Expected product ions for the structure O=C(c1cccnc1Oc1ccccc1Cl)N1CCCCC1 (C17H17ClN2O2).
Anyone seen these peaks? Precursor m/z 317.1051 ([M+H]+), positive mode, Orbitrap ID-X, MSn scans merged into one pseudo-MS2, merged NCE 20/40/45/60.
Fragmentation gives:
78.034 / 5 C5H4N+; 96.044 / 4 C5H6NO+; 113.038 / 3; 114.046 / 6; 139.006 / 3; 140.049 / 13 C10H6N+; 141.057 / 13 C10H7N+; 149.015 / 11
168.044 / 3 C11H6NO+; 169.052 / 28; 176.026 / 5 C10H7ClN+; 197.047 / 2; 204.021 / 58 C11H7ClNO+; 232.016 / 100 C12H7ClNO2+; 317.105 / 21 C17H18ClN2O2+
